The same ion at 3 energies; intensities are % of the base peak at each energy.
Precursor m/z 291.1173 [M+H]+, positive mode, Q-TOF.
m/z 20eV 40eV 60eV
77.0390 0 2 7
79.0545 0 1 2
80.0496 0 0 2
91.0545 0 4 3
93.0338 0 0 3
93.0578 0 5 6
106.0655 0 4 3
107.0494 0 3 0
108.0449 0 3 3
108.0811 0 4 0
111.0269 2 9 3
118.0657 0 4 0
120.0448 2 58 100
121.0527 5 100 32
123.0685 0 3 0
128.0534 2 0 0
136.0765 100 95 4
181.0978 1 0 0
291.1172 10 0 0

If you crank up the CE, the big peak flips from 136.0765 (C8H10NO+) to 120.0448 (C7H6NO+).
Q: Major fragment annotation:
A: 136.0765 C8H10NO+; 121.0527 C7H7NO+; 120.0448 C7H6NO+
Q: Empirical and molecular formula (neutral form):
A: C15H18N2O2S
Q: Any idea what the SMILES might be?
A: c1ccc(CCNC(=O)CNc2ccccc2OC)s1
